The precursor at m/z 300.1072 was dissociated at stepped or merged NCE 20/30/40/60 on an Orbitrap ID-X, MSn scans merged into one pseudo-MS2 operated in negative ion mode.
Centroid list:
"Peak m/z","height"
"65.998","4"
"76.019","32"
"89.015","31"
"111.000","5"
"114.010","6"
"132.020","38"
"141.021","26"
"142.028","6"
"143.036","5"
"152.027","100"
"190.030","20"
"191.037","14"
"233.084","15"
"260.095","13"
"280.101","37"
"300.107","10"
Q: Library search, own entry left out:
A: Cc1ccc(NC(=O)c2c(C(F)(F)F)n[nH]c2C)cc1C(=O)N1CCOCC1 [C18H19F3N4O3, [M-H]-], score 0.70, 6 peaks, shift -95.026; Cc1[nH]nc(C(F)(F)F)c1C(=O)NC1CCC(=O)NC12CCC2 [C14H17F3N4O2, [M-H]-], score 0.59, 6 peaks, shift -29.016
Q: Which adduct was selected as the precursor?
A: [M-H]-
Q: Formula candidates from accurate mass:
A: C12H22F3NS2 (-0.3 ppm), C9H21ClFN5OS (+1.8 ppm), C12H14F3N5O (-1.9 ppm), C9H15N7O5 (+3.4 ppm), C9H23N3O4S2 (+4.9 ppm); 17 CHNOPSFCl formulas within 5 ppm
Q: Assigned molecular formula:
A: C12H14F3N5O
Q: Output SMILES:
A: Cc1[nH]nc(C(F)(F)F)c1C(=O)Nc1cnn(C(C)C)c1
